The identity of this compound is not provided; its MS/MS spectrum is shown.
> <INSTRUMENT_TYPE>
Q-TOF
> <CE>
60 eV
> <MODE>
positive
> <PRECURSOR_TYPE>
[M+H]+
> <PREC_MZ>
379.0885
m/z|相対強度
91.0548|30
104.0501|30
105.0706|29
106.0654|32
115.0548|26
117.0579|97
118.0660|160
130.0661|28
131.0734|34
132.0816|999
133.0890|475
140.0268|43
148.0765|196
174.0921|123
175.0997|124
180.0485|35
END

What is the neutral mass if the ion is [M+H]+? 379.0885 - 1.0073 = 378.0812 Da.
167 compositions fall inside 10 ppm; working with C18H19ClN2O3S (+1.9 ppm; RDBE 10).
Product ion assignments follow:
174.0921 C11H12NO+, loss of C7H8ClNO2S
148.0765 C9H10NO+, loss of C9H10ClNO2S
140.0268 C7H7ClN+, loss of C11H13NO3S
133.0890 C9H11N+, loss of C9H9ClNO3S
132.0816 C9H10N+, loss of C9H10ClNO3S
118.0660 C8H8N+, loss of C10H12ClNO3S
117.0579 C8H7N+, loss of C10H13ClNO3S
Fragment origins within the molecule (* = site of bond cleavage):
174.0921 *c1ccc2c(c1)CCCN2C(C)=O
140.0268 *Nc1cc(Cl)ccc1C
133.0890 *c1ccc2c(c1)CCCN2*
132.0816 *c1ccc2c(c1)CCCN2*
Our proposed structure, CC(=O)N1CCCc2cc(S(=O)(=O)Nc3cc(Cl)ccc3C)ccc21, matches the formula C18H19ClN2O3S.
